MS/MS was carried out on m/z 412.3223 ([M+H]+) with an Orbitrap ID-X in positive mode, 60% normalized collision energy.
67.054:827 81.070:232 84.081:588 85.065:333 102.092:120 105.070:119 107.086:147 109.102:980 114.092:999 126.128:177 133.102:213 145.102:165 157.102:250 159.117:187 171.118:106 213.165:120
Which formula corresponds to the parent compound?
C27H41NO2
Which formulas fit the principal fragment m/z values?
157.102 C12H13+; 133.102 C10H13+; 114.092 C6H12NO+; 109.102 C8H13+; 85.065 C5H9O+; 84.081 C5H10N+; 81.070 C6H9+; 67.054 C5H7+
The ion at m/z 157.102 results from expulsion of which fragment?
C15H29NO2
Canonical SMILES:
C1=C2CC(O)CCC2(C)C2CC3=C(C)C4(CCC3C2C1)OC1CC(C)CNC1C4C
Q: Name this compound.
Cyclopamine
Biological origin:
Veratrum dahuricum, Veratrum californicum and others
